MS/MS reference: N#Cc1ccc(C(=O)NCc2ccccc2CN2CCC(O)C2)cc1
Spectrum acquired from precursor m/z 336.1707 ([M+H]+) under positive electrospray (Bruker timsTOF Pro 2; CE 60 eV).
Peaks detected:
102.034 (1.000)(C7H4N+)  130.029 (0.532)(C8H4NO+)  130.041 (0.115)  118.065 (0.104)(C8H8N+)  75.023 (0.058)(C6H3+)  105.070 (0.051)(C8H9+)
CCS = 185.8
